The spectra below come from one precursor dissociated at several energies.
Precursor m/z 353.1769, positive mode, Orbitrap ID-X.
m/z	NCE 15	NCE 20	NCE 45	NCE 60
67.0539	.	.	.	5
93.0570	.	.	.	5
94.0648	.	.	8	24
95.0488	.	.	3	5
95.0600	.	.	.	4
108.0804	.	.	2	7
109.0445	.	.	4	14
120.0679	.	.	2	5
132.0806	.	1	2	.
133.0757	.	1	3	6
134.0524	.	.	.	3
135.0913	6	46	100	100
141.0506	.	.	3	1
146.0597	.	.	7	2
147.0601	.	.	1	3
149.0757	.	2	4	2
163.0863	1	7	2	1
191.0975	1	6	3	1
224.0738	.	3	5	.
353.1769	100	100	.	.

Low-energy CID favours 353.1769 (C20H22FN4O+), whereas high-energy CID favours 135.0913 (C8H11N2+).
Question: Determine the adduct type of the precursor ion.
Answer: [M+H]+
Question: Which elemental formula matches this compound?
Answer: C20H21FN4O
Question: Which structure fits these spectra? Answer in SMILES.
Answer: Cc1ccc(F)cc1C1(c2noc(C3CCc4cnn(C)c4C3)n2)CC1
